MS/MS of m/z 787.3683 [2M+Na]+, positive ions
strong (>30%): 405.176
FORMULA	C22H26N2O4
RDBE	11
INSTRUMENT	Bruker timsTOF Pro 2
COLLISION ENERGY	20 eV
CCS	277.3
